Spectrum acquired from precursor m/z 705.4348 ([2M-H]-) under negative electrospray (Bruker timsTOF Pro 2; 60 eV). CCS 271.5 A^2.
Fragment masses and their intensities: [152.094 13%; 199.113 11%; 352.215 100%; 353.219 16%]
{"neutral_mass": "353.2216", "formula": "C20H27N5O", "precursor_ion": "C40H53N10O2-", "rdbe": "10", "groups": "amide, benzene ring, piperidine", "smiles": "Cc1ccccc1C(C(=O)N1CCC(c2nn[nH]n2)CC1)C1CCCC1"}
